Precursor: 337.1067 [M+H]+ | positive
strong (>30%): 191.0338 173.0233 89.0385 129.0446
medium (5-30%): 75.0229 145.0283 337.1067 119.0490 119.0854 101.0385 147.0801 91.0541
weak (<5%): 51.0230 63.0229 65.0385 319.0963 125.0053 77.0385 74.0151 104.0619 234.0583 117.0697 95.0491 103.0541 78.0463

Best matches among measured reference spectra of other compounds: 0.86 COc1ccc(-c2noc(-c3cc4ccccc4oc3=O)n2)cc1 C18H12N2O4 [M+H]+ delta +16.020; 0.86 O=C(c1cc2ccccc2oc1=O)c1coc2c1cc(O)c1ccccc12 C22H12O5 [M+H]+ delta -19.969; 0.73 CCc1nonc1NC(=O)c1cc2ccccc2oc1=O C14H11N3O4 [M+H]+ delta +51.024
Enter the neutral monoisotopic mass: 336.0998
Formula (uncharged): C20H16O5
Formula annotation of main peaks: 191.0338 C10H7O4+; 173.0233 C10H5O3+; 147.0801 C10H11O+; 145.0283 C9H5O2+; 119.0854 C9H11+; 119.0490 C8H7O+; 101.0385 C8H5+; 89.0385 C7H5+
Name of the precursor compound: 2-(3,4-dimethylphenyl)-2-oxoethyl 2-oxo-2H-chromene-3-carboxylate
Resolved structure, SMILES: Cc1ccc(C(=O)COC(=O)c2cc3ccccc3oc2=O)cc1C
Which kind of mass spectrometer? Orbitrap ID-X, MSn scans merged into one pseudo-MS2
CE: NCE 15/20/40/60 merged
